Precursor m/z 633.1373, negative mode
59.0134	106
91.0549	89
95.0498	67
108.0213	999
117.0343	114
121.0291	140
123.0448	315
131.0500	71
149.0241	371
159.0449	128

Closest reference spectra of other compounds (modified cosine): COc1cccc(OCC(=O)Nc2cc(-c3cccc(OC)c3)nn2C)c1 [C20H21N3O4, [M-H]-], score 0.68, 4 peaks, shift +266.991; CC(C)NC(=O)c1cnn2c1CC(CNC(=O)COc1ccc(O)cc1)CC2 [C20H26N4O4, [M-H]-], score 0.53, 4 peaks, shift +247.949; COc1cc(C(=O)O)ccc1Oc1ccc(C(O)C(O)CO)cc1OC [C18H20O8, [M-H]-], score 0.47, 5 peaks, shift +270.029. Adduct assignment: [M+Cl]-. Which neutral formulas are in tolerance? C21H40FO12PS2 (-0.6 ppm), C20H36FO17P (+0.8 ppm), C30H30O13 (-1.2 ppm), C26H31N8O3PS2 (-3.2 ppm), C30H38ClF2O2PS2 (-4.8 ppm); 439 CHNOPSFCl formulas within 5 ppm. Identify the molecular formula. C30H30O13. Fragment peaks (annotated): 159.0449 C10H7O2-, 149.0241 C8H5O3-, 123.0448 C7H7O2-, 121.0291 C7H5O2-, 108.0213 C6H4O2-. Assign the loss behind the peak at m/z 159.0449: C20H23ClO11. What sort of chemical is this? Lipids and lipid-like molecules > Saccharolipids. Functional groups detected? ester, ketone, alcohol, glycoside, benzene ring. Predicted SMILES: O=C1C=CC(O)(CC(=O)OCC2OC(OC(=O)CC3(O)C=CC(=O)C=C3)C(OC(=O)Cc3ccccc3)C(O)C2O)C=C1. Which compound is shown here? Jacaglabroside b. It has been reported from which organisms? Jacaranda glabra. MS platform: Orbitrap ID-X. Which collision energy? NCE 60%.
